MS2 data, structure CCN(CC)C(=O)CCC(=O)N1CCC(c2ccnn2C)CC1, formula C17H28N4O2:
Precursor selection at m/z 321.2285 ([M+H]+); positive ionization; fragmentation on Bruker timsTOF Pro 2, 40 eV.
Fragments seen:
strong (>30%): 128.107 [C7H14NO+] 156.102 [C8H14NO2+] 220.145 [C12H18N3O+] 248.140 [C13H18N3O2+]
medium (5-30%): 100.076 [C5H10NO+] 121.077 [C7H9N2+] 128.071 [C6H10NO2+] 149.108 [C9H13N2+] 164.082 [C8H10N3O+] 166.134 [C9H16N3+] 192.113 [C10H14N3O+] 202.134 [C12H16N3+]
